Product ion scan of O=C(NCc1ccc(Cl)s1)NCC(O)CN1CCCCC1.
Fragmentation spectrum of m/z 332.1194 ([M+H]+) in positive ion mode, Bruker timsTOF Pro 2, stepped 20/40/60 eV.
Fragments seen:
m/z | Height (%)
:--- | :---
96.0813 | 10
98.0969 | 38
112.1124 | 9
124.1127 | 45
130.9723 | 98
142.1232 | 27
159.1499 | 37
167.1185 | 8
185.1292 | 84
247.0307 | 8
332.1202 | 100
CCS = 172.9
